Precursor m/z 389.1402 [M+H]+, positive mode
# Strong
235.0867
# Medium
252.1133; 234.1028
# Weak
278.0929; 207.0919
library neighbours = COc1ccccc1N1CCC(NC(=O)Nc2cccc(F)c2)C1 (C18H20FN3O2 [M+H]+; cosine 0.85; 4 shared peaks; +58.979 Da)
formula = C22H17FN4O2
groups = lactam; urea; benzene ring; aryl fluoride
smiles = O=C(Nc1ccccc1F)NC1N=C(c2ccccc2)c2ccccc2NC1=O
instrument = Orbitrap ID-X
collision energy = NCE 20
